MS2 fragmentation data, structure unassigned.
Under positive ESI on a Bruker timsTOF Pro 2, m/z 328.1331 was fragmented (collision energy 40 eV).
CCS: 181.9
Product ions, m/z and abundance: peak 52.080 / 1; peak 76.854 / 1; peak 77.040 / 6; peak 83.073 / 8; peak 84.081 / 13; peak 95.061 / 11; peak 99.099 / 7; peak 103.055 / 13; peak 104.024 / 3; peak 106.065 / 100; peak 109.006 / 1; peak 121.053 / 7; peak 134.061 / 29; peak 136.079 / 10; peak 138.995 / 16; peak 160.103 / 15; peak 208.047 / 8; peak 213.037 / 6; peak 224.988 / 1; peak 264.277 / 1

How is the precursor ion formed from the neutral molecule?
[M+H]+
Elemental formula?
C14H21N3O4S
Connectivity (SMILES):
CC1CN(S(=O)(=O)NCc2ccc(C(N)=O)cc2)CC(C)O1
